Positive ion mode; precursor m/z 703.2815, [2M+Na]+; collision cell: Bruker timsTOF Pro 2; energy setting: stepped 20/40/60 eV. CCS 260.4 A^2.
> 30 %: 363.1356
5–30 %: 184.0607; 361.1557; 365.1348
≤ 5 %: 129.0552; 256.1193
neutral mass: 340.1457
formula: C16H24N2O4S
precursor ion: C32H48N4NaO8S2+
smiles: CCCS(=O)(=O)Nc1ccccc1C(=O)NC1CC(O)C1(C)C
